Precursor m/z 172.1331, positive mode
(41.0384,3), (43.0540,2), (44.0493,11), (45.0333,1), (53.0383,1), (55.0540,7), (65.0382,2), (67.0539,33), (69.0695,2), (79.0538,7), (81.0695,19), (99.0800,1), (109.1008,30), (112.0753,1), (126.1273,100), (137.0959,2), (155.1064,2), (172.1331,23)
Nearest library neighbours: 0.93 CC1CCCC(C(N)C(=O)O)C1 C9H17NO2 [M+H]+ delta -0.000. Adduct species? [M+H]+. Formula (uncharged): C9H17NO2. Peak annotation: 126.1273 C8H16N+; 109.1008 C8H13+; 67.0539 C5H7+. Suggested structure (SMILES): CC(N)(C(=O)O)C1CCCCC1. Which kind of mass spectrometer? Orbitrap ID-X. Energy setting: stepped or merged NCE 20/30/60.
